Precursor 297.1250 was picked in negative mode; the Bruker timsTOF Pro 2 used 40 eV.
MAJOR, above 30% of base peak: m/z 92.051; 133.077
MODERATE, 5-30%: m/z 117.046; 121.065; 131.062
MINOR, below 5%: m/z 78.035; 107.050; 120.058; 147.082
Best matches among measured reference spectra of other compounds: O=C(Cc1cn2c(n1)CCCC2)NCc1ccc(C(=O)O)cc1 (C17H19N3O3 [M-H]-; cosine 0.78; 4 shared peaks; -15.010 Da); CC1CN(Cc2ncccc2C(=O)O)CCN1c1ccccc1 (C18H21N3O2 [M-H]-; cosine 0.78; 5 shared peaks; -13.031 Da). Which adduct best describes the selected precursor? [M-H]-. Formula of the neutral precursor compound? C17H18N2O3. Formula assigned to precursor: C17H17N2O3-. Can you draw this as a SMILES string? Cc1ccc2c(c1)CN(Cc1ncccc1C(=O)O)CCO2.
